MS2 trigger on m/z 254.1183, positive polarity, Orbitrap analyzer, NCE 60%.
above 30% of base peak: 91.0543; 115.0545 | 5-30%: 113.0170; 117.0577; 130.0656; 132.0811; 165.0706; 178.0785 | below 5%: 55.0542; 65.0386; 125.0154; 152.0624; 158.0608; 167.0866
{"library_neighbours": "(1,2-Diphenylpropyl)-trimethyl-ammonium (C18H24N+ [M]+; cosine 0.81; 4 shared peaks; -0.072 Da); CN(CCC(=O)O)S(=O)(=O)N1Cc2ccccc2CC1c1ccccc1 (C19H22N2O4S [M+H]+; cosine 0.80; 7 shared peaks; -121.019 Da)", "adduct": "[M+H]+", "formula": "C16H15NO2", "fragments": "178.0785 C14H10+; 115.0545 C9H7+; 91.0543 C7H7+", "groups": "carbamate, benzene ring", "smiles": "O=C1NC(C(c2ccccc2)c2ccccc2)CO1"}
